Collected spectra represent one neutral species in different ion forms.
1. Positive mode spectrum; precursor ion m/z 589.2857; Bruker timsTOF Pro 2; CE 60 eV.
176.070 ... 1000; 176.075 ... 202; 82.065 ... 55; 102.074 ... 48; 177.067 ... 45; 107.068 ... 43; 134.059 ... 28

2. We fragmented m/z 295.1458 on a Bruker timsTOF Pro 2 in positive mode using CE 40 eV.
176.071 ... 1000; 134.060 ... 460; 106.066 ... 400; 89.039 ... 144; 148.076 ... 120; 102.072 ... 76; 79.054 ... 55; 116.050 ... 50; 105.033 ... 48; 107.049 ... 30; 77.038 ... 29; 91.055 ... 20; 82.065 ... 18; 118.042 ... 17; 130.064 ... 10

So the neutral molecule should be 294.1392 from 589.2857 as [2M+H]+; 294.1385 from 295.1458 as [M+H]+.
Question: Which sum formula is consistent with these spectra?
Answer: C15H19FN2O3
Question: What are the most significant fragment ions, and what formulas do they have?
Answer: from the [2M+H]+ precursor, 176.075 C10H9FN2+, 176.070 C10H10NO2+, 82.065 C5H8N+
Question: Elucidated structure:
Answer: CC(=O)NCc1ccc(C(=O)N2CC(F)CC2CO)cc1
Question: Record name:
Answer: N-({4-[(2S,4S)-4-fluoro-2-(hydroxymethyl)pyrrolidine-1-carbonyl]phenyl}methyl)acetamide
